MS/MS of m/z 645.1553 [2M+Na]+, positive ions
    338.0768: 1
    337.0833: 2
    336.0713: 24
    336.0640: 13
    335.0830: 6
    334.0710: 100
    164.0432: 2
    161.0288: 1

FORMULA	C14H15ClFN3O2
SMILES	Cc1cc(CNC(=O)N(C)Cc2c(F)cccc2Cl)on1
INSTRUMENT	Bruker timsTOF Pro 2
COLLISION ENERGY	40 eV
CCS	236.9
